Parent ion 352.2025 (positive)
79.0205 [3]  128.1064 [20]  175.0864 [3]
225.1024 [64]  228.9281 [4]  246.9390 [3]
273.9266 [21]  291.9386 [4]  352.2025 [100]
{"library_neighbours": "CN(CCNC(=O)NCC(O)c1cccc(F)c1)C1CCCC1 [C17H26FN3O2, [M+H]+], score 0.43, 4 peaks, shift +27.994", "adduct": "[M+H]+", "neutral_mass": "351.1947", "formula": "C21H25N3O2", "precursor_ion": "C21H26N3O2+", "fragments": "225.1024 C14H13N2O+; 175.0864 C10H11N2O+; 128.1064 C7H14NO+", "smiles": "Cc1ccc(Cc2ccccn2)cc1NC(=O)N1CCOC2(CCC2)C1", "instrument": "Orbitrap ID-X", "collision_energy": "NCE 20%"}
